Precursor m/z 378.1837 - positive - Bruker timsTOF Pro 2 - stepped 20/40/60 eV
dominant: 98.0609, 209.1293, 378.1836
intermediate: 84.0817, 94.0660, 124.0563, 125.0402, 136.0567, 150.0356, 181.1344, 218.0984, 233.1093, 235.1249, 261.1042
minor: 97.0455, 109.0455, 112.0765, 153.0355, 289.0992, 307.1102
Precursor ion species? [M+H]+. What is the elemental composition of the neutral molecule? C19H24FN3O4. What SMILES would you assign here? O=C(NC(C(=O)O)c1ccccc1F)C1CCCN(C(=O)N2CCCC2)C1.
